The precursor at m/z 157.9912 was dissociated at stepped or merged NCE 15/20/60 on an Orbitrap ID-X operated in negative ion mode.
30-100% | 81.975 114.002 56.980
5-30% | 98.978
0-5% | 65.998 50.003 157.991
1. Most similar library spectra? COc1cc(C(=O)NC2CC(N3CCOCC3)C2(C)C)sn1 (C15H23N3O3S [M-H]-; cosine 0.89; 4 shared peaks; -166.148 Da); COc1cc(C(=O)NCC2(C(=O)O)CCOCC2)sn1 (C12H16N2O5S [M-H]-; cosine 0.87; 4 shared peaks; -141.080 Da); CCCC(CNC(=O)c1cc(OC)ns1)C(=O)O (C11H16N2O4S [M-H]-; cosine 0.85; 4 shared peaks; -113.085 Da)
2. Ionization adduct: [M-H]-
3. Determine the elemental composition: C5H5NO3S
4. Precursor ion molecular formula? C5H4NO3S-
5. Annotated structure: COc1cc(C(=O)O)sn1
6. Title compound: 3-methoxy-1,2-thiazole-5-carboxylic acid
